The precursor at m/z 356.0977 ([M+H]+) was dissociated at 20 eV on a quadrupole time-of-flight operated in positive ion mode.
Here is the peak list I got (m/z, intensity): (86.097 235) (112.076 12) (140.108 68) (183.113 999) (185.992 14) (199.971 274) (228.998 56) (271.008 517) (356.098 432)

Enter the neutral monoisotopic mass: 355.0895
Precursor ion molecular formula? C15H23BrN3O2+
Fragment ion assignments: 271.008 C10H12BrN2O2+; 199.971 C7H7BrNO+; 183.113 C9H15N2O2+
Formula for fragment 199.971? C7H7BrNO+
Annotated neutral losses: C5H11N (piperidine) to 271.008
Best-fit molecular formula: C15H22BrN3O2
Hydrogen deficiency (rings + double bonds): 6
Which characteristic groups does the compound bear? amide, piperidine, aryl bromide
2D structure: CCn1cc(Br)cc1C(=O)NCCC(=O)N1CCCCC1
